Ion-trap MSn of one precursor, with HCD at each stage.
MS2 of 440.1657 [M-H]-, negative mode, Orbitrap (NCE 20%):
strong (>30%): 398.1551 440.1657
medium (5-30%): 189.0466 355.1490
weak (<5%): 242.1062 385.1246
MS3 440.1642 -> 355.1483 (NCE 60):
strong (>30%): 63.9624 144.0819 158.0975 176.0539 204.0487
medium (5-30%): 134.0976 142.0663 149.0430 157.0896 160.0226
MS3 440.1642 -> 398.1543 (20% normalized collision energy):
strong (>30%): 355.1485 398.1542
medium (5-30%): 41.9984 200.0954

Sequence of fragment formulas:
C23H26N3O4S- -(C3H3NO2)-> C20H23N2O2S-
C23H26N3O4S- -(C2H2O)-> C21H24N3O3S-
Molecular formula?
C23H27N3O4S
Tentative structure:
CCc1noc(NC(C)=O)c1-c1ccc(C)c(S(=O)(=O)Nc2c(C)cc(C)cc2C)c1
Substance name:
N-(3-ETHYL-4-{4-METHYL-3-[(2,4,6-TRIMETHYLPHENYL)SULFAMOYL]PHENYL}-1,2-OXAZOL-5-YL)ACETAMIDE
